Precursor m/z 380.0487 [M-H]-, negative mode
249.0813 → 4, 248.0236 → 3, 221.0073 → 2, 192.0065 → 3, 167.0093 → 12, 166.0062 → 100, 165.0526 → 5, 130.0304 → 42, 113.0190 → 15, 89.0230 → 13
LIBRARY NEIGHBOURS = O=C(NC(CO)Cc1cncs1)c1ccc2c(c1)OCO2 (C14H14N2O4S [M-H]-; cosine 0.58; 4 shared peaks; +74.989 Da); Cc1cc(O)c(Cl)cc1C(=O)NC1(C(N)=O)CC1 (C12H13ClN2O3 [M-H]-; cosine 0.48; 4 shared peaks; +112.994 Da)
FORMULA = C16H16ClN3O4S
GROUPS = amide; sulfone; benzene ring; pyrazole; aryl chloride
SMILES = O=S1(=O)CC(C2CN(C(=O)c3nn(-c4cccc(Cl)c4)cc3O)C2)C1
INSTRUMENT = Bruker timsTOF Pro 2
COLLISION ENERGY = 40 eV
CCS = 214.2
